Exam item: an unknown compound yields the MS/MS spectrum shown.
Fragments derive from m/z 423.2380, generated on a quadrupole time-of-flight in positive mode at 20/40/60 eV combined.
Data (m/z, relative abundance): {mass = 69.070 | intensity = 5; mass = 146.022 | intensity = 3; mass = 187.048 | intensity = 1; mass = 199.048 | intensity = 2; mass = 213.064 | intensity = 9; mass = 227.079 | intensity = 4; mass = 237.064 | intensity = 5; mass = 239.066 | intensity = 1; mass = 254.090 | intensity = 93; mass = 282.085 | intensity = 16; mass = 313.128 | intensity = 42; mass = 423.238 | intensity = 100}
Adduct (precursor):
[M+H]+
Neutral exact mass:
422.2293
Ion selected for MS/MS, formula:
C22H30F3N4O+
Assign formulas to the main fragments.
313.128 C14H16F3N4O+, 282.085 C13H11F3N3O+, 254.090 C12H11F3N3+, 237.064 C12H8F3N2+, 69.070 C5H9+
Assign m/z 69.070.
C5H9+
Fragment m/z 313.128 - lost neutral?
C8H14
Write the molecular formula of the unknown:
C22H29F3N4O
rdbe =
9
Structural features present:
amide, pyridine, pyrazole, trifluoromethyl, long alkyl chain
Inferred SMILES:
Cc1nn(-c2ccc(C(F)(F)F)cn2)c(C)c1CC(=O)N(C)C1CCCCCCC1
